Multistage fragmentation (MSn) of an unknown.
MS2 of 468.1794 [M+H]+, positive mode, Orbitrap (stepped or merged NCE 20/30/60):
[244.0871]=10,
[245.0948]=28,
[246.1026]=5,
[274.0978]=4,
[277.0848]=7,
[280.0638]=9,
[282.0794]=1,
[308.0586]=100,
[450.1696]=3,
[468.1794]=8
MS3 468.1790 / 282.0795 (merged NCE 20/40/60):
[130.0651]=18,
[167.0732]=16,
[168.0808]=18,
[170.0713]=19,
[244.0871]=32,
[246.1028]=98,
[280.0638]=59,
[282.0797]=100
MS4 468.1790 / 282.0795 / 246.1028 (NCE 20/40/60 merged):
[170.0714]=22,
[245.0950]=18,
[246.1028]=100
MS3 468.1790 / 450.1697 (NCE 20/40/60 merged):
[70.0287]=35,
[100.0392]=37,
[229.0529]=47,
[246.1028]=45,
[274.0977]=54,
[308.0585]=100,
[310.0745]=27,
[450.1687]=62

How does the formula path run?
C24H27ClN5O3+, minus C8H14N2O3 gives C16H13ClN3+, minus ClH gives C16H12N3+
C24H27ClN5O3+, minus H2O gives C24H25ClN5O2+
{"formula": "C24H26ClN5O3", "name": "Citarinostat", "smiles": "O=C(CCCCCCNC(=O)c1cnc(N(c2ccccc2)c2ccccc2Cl)nc1)NO"}
